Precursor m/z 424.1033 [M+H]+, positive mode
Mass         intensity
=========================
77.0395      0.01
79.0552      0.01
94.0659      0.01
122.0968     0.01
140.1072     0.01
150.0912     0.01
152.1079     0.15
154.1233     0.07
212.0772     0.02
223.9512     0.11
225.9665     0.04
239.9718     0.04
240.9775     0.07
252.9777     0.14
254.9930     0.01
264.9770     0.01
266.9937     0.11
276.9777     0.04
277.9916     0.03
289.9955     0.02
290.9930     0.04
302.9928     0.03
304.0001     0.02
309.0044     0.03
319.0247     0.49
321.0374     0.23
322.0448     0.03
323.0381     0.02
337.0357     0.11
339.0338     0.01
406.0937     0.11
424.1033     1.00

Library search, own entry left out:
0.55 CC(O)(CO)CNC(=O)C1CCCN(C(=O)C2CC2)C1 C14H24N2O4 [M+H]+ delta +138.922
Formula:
C19H23BrFN3O2
Proposed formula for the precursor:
C19H24BrFN3O2+
Main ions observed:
406.0937 C19H22BrFN3O+, 319.0247 C15H13BrFN2+, 266.9937 C11H9BrFN2+, 252.9777 C10H7BrFN2+, 223.9512 C9H4BrFN+
From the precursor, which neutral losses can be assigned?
H2O (water) to 406.0937
Name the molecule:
1-(6-bromo-7-fluoroquinolin-2-yl)-4-[(morpholin-4-yl)methyl]piperidin-4-ol
Structure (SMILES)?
OC1(CN2CCOCC2)CCN(c2ccc3cc(Br)c(F)cc3n2)CC1
Which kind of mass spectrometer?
Bruker timsTOF Pro 2
Collision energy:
stepped 20/40/60 eV
Collision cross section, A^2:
196.7
